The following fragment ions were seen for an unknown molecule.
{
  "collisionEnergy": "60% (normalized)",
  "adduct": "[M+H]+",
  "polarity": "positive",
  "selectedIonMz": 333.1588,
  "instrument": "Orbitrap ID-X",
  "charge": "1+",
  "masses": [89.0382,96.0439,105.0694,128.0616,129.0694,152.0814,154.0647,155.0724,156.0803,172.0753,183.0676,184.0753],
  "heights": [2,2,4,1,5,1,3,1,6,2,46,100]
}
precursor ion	C21H21N2O2+
fragments	184.0753 C12H10NO+, 183.0676 C12H9NO+, 156.0803 C11H10N+, 105.0694 C8H9+
formula	C21H20N2O2
smiles	Cc1cccc(CC(=O)NCc2cccc(Oc3ccccn3)c2)c1
name	2-(3-methylphenyl)-N-{[3-(pyridin-2-yloxy)phenyl]methyl}acetamide
